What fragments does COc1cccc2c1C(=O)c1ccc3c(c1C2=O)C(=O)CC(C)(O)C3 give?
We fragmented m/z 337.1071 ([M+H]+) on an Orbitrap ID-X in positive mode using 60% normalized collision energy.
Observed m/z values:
202.0778 100
230.0729 44 C17H10O+
231.0806 67 C17H11O+
238.0628 49 C15H10O3+
245.0963 42 C18H13O+
247.0756 91 C17H11O2+
248.0832 58 C17H12O2+
253.0860 42 C16H13O3+
258.0676 48 C18H10O2+
259.0754 43 C18H11O2+
275.0706 59 C18H11O3+
276.0784 58 C18H12O3+
